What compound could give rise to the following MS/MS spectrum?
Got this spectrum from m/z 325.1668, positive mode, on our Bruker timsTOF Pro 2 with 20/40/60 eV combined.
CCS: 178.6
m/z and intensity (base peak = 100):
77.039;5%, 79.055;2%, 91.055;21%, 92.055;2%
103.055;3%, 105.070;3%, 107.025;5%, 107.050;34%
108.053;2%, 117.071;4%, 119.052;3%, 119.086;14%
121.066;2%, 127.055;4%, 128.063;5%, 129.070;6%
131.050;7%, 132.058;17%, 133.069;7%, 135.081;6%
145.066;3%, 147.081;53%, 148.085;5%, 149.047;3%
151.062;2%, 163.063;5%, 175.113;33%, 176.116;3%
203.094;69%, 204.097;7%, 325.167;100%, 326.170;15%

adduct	[M+H]+
formula	C18H20N4O2
groups	aniline nitrogen; benzene ring; pyrrolidine; pyrimidine
smiles	CCOc1ccc(C2CCCN2c2ncnc3onc(C)c23)cc1
